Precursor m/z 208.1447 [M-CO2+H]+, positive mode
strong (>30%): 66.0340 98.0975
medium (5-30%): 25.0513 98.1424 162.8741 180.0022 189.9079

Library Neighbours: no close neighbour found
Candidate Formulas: C12H17N3O3 (+1.0 ppm), C10H19F2N3S (+1.9 ppm), C9H18FN3O4 (-3.5 ppm), C7H18ClN7O (+4.4 ppm), C10H22NO4P (-5.5 ppm); 9 CHNOPSFCl formulas within 10 ppm
Formula: C12H17N3O3
Fragments: 98.0975 C6H12N+, 66.0340 C4H4N+
Smiles: Cn1cncc1C(=O)N1CCCC(C)(C(=O)O)C1
Instrument: Bruker timsTOF Pro 2
Collision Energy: 40 eV
Ccs: 148.1
